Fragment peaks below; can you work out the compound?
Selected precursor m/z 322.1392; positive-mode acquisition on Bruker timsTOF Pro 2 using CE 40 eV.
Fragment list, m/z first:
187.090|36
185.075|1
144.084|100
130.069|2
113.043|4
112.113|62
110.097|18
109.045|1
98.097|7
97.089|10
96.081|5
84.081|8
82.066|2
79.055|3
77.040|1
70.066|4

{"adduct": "[M+H]+", "formula": "C16H20FN3OS", "smiles": "CN1CCCC(CSc2nnc(Cc3ccccc3F)o2)C1", "name": "3-[({5-[(2-fluorophenyl)methyl]-1,3,4-oxadiazol-2-yl}sulfanyl)methyl]-1-methylpiperidine"}
